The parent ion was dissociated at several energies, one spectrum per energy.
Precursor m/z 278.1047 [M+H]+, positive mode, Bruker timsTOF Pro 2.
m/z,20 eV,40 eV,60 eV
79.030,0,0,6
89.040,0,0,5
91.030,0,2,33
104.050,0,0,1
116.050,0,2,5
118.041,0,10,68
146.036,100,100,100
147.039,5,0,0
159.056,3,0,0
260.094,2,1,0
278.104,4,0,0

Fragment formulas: 146.036 C7H4N3O+; 118.041 C6H4N3+. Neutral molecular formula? C15H11N5O. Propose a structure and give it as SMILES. O=C(Nc1ccc2[nH]ccc2c1)c1cnn2cccnc12.
